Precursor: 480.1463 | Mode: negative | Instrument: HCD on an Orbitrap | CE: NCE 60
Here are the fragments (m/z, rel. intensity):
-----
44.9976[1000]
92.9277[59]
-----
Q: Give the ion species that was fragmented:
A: [M+HCOO]-
Q: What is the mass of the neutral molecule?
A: 435.1477
Q: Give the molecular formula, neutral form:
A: C21H21N7O2S
Q: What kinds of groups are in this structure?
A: sulfonamide, benzene ring, pyridine
Q: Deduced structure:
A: O=S(=O)(c1ccccc1)N1CCCN(c2ccc3nnc(-c4cccnc4)n3n2)CC1
